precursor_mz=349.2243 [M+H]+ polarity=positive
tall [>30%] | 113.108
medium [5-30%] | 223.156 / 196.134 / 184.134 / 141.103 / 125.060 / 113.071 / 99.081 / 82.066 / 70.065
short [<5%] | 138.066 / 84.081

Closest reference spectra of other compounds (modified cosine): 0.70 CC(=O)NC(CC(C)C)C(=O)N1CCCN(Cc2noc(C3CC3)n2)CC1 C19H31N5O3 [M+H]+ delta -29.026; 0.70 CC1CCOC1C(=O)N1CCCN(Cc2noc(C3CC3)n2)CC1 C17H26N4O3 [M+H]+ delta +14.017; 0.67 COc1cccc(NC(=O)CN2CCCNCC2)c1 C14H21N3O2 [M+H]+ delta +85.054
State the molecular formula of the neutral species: C18H28N4O3
Annotate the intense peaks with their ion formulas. 196.134 C11H18NO2+, 184.134 C10H18NO2+, 125.060 C7H9O2+, 113.108 C6H13N2+, 99.081 C6H11O+
Best-matching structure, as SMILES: CC1OCCCC1C(=O)N1CCCN(Cc2noc(C3CC3)n2)CC1
Which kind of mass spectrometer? Bruker timsTOF Pro 2
Energy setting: 40 eV
CCS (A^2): 183.2
